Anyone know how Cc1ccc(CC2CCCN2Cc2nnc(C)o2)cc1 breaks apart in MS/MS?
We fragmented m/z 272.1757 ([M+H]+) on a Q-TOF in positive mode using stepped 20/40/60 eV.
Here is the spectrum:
strong (>30%): 188.144
medium (5-30%): 70.066 105.070
weak (<5%): 77.038 79.054 119.086
CCS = 161.3
